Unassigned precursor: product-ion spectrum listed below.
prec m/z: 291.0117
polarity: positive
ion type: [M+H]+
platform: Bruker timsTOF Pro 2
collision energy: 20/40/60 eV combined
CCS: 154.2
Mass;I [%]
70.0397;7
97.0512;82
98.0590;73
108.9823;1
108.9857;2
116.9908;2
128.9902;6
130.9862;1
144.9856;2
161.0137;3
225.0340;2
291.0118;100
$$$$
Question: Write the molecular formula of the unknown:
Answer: C9H8ClFN4O2S
Question: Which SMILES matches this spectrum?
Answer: Cn1ncnc1NS(=O)(=O)c1ccc(F)cc1Cl
Question: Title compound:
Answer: 2-chloro-4-fluoro-N-(1-methyl-1H-1,2,4-triazol-5-yl)benzene-1-sulfonamide
